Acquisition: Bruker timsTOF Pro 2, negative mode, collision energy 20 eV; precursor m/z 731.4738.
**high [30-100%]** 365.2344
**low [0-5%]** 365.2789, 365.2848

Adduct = [2M-H]-
Formula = C22H30N4O
Fragments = 365.2344 C22H29N4O-
